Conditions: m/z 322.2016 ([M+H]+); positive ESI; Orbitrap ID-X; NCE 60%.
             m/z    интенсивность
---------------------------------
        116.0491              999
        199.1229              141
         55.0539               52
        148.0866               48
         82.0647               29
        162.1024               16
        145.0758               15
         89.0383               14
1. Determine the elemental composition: C19H23N5
2. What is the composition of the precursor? C19H24N5+
3. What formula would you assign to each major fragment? 199.1229 C13H15N2+; 116.0491 C8H6N+; 55.0539 C4H7+
4. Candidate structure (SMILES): Cc1cnc(N(C)C2CCCN(Cc3cccc(C#N)c3)C2)nc1
